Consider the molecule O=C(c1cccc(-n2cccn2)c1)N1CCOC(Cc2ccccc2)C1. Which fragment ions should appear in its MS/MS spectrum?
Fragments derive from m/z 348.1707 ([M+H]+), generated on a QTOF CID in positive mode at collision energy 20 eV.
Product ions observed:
mz_array = [171.0561, 348.1712, 215.0819, 117.0704, 244.1078, 277.1331]
intensity_array = [100, 95, 10, 6, 5, 2]
